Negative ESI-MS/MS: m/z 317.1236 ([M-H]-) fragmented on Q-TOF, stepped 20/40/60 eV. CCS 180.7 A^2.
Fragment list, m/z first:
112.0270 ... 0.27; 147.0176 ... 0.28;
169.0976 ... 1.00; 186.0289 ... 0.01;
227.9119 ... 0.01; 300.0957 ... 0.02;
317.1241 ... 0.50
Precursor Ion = C13H16F3N4O2-
Fragments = 169.0976 C8H13N2O2-; 147.0176 C5H2F3N2-; 112.0270 C4H4N2O2-
Formula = C13H17F3N4O2
Rdbe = 6
Groups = amide; pyrimidine; trifluoromethyl
Smiles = CNC(=O)C(CC(C)C)NC(=O)c1cnc(C(F)(F)F)nc1
